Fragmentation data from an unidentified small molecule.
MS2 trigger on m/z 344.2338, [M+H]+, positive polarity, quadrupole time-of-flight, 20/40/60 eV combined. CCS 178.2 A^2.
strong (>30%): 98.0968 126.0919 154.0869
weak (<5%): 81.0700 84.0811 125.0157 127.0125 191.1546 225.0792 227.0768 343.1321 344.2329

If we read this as [M+H]+, the neutral should be 344.2338 - 1.0073 = 343.2265 Da.
21 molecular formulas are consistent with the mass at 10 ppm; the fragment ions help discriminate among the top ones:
C20H29N3O2 +1.6 ppm, 96%
C17H30FN3O3 -1.7 ppm, 96%
C18H34NO3P -3.2 ppm, 97%
C19H34ClNO2 -3.7 ppm, 96%
C17H33N3O2S -8.2 ppm, 96%
Fragment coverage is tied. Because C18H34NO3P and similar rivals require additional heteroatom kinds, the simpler C20H29N3O2 is chosen (+1.6 ppm; RDBE 8).
Sub-formulas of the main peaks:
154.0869 C8H12NO2+, loss of C12H18N2
126.0919 C7H12NO+, loss of C13H18N2O
98.0968 C6H12N+, loss of C14H18N2O2
Annotated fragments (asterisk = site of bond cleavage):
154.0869 *C(=O)CN1CCCCCC1=O
126.0919 *CN1CCCCCC1=O
All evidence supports C20H29N3O2 with the connectivity Cc1ccccc1NC1CCN(C(=O)CN2CCCCCC2=O)CC1.
